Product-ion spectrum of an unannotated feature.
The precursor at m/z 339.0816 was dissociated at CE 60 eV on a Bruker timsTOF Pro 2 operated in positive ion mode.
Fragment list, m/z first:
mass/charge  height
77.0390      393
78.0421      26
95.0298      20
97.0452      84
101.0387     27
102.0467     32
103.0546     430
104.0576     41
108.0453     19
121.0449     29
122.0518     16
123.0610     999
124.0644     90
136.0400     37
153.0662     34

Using [M+H]+, the arithmetic 339.0816 - 1.0073 gives 338.0743 Da for M.
The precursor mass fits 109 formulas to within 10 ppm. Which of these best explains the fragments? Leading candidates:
C13H9F3N6O2 +1.2 ppm, 100%
C15H15FN2O4S +2.0 ppm, 100%
C10H10F4N6O3 -2.2 ppm, 100%
C15H15FN2O4S and C13H9F3N6O2 explain the fragments about equally well. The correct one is C15H15FN2O4S (+2.0 ppm, RDBE 9).
Interpreting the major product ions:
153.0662 C7H9N2O2+, loss of C8H7FO2S
123.0610 C8H8F+, loss of C7H8N2O4S
103.0546 C8H7+, loss of C7H9FN2O4S
102.0467 C8H6+, loss of C7H10FN2O4S
97.0452 C6H6F+, loss of C9H10N2O4S
77.0390 C6H5+, loss of C9H11FN2O4S; phenyl
Substructure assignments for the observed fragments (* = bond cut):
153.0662 *Nc1cc(C(=O)OC)ccn1
123.0610 *Cc1ccc(C)c(F)c1
103.0546 *Cc1ccc(C)c(*)c1
102.0467 *Cc1ccc(C)c(*)c1
Hit: methyl 2-[(3-fluoro-4-methylphenyl)methanesulfonamido]pyridine-4-carboxylate, C15H15FN2O4S, COC(=O)c1ccnc(NS(=O)(=O)Cc2ccc(C)c(F)c2)c1
